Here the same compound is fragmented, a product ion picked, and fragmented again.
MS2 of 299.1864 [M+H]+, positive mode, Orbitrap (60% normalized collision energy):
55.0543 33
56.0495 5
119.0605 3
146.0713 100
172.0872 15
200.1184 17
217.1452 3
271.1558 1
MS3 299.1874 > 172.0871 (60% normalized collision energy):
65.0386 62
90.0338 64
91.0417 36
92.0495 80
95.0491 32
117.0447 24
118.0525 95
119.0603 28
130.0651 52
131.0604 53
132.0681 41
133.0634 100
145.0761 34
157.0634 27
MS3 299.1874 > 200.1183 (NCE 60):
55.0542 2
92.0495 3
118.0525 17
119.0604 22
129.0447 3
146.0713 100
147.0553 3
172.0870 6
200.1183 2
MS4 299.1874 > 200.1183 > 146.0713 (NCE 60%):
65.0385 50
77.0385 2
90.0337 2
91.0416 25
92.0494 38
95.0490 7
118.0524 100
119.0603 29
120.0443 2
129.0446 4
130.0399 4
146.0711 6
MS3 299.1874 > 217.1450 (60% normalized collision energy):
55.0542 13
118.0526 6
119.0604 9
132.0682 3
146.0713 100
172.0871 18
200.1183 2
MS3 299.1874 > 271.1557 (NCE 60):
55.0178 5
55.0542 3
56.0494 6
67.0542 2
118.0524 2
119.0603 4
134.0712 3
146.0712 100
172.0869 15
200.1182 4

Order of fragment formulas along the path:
C17H23N4O+ -(C7H13NO)-> C10H10N3+
C17H23N4O+ -(C5H9NO)-> C12H14N3+ -(C4H6)-> C8H8N3+
C17H23N4O+ -(C5H6O)-> C12H17N4+
C17H23N4O+ -(C2H4)-> C15H19N4O+
1. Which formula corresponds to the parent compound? C17H22N4O
2. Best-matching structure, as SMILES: O=C(NC1CCN(c2nc3ccccc3[nH]2)CC1)C1CCC1
